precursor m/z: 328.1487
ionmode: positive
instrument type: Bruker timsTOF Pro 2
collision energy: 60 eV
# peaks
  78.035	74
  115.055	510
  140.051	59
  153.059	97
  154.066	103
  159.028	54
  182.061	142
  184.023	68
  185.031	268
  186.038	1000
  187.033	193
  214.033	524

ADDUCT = [M+H]+
FORMULA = C18H21N3OS
GROUPS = amide; tertiary amine; benzene ring; pyridine
SMILES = c1ccccc1Sc1ncccc1C(=O)N1CCCN(C)CC1
